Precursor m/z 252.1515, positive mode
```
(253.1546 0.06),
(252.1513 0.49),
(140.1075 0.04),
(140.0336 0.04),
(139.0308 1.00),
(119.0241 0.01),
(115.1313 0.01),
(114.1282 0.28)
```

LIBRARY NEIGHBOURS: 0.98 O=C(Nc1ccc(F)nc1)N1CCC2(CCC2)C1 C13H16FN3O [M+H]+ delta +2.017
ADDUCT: [M+H]+
CANDIDATE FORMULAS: C13H18FN3O (+3.3 ppm), C12H23ClFNO (-4.0 ppm), C16H17N3 (+7.9 ppm), C6H15F2N9 (+9.5 ppm); 8 CHNOPSFCl formulas within 10 ppm
FORMULA: C13H18FN3O
RDBE: 6
GROUPS: urea, pyridine, aryl fluoride
SMILES: CC1CCCCN(C(=O)Nc2ccc(F)nc2)C1
NAME: N-(6-fluoropyridin-3-yl)-3-methylazepane-1-carboxamide
INSTRUMENT: Bruker timsTOF Pro 2
COLLISION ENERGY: 20 eV
CCS: 160.4
